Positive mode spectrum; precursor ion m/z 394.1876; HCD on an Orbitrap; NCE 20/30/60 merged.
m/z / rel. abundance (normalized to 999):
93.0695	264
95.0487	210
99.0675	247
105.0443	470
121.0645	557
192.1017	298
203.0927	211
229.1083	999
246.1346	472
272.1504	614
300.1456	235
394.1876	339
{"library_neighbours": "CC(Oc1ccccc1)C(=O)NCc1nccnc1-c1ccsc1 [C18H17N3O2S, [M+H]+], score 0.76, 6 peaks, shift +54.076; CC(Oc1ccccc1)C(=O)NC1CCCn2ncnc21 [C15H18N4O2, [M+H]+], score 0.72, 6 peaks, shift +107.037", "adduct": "[M+H]+", "neutral_mass": "393.1801", "formula": "C21H23N5O3", "precursor_ion": "C21H24N5O3+", "fragments": "272.1504 C14H18N5O+; 229.1083 C12H13N4O+; 121.0645 C8H9O+", "smiles": "CC(Oc1ccccc1)C(=O)NCCn1nc(-c2cccnc2)n(C2CC2)c1=O"}
